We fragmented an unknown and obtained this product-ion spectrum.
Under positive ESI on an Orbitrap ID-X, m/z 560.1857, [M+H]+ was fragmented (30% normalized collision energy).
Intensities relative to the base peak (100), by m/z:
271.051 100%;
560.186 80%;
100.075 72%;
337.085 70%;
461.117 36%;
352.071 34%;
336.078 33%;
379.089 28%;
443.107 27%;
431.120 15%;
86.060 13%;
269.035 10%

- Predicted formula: C30H27ClFN5O3
- Exam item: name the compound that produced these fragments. Epertinib
- Candidate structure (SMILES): c1(OCc2cccc(F)c2)ccc(Nc2ncnc3ccc(C(C#CC)=NOCC4COCCN4)cc23)cc1Cl
